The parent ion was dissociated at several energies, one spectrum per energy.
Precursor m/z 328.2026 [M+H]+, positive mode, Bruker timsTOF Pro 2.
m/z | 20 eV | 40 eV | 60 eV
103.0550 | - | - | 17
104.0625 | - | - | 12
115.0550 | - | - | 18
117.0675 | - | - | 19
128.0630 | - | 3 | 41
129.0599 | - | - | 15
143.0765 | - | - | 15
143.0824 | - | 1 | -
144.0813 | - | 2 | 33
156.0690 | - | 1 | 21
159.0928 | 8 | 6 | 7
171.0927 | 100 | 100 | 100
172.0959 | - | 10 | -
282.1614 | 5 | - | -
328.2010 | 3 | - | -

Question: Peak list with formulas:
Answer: 171.0927 C11H11N2+; 156.0690 C10H8N2+; 144.0813 C10H10N+; 129.0599 C9H7N+; 104.0625 C8H8+; 103.0550 C8H7+
Question: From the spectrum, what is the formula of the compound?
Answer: C19H25N3O2
Question: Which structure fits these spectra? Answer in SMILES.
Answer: CCOC1CC(CC(=O)NCc2ccc(-n3cccn3)cc2C)C1
